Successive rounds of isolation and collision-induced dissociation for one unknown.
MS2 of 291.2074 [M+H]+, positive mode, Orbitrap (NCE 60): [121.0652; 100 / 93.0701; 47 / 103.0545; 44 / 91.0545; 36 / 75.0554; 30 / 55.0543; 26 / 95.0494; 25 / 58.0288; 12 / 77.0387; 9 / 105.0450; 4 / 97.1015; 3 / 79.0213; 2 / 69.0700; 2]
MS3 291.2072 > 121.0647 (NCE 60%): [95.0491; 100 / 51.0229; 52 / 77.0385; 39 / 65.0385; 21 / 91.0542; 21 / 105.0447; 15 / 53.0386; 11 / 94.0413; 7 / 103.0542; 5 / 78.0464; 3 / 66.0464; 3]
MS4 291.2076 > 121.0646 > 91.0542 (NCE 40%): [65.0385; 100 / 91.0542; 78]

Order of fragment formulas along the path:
C17H27N2O2+ -(C9H18N2O)-> C8H9O+ -(CH2O)-> C7H7+
Question: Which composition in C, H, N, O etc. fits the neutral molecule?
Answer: C17H26N2O2
Question: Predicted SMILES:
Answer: CC(c1cccc(O)c1)N(C)C(=O)NC1CCCCCC1
